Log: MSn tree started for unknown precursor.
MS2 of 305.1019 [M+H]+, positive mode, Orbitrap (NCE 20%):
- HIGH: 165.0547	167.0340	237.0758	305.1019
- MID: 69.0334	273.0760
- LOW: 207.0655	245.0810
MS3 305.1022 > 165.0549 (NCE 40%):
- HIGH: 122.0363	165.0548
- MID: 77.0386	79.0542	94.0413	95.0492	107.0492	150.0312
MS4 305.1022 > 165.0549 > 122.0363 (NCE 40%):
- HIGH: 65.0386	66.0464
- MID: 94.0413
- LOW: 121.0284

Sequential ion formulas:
C16H17O6+ -(C7H8O3)-> C9H9O3+ -(C2H3O)-> C7H6O2+
- Give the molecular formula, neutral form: C16H16O6
- Compound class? Benzofurans
- Write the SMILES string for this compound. COC1=CC(=O)CC(C)C12Oc1cc(OC)cc(O)c1C2=O
- Identified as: 4-Hydroxy-2',6-dimethoxy-6'-methyl-3H,4'H-spiro[1-benzofuran-2,1'-cyclohex[2]ene]-3,4'-dione
